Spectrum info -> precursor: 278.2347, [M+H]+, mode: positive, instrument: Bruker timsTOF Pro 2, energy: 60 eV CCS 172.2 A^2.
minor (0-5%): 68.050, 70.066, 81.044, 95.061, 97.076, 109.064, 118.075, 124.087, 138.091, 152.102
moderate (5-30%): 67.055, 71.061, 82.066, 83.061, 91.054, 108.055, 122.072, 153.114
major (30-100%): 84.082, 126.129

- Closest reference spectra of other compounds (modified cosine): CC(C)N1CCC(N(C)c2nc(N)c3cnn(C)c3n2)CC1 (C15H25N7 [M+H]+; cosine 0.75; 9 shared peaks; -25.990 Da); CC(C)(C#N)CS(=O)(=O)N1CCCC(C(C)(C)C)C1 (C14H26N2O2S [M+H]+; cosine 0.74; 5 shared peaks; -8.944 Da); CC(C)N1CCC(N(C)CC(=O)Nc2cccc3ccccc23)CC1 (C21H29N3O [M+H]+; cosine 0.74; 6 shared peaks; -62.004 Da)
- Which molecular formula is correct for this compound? C15H27N5
- Interpreted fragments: 126.129 C8H16N+; 84.082 C5H10N+; 82.066 C5H8N+
- What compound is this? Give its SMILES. CC(C)N1CCC(N(C)c2ccnc(N(C)C)n2)CC1
